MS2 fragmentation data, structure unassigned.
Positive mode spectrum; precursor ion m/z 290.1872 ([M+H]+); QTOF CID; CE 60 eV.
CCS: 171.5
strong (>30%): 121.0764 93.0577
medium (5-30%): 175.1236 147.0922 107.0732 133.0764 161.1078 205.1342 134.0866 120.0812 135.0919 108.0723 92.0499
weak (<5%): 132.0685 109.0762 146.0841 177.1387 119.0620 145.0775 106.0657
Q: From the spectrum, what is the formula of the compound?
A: C16H23N3O2
Q: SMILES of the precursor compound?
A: Cc1cc(N2CCC(C3OCCC3C(N)=O)CC2)ccn1
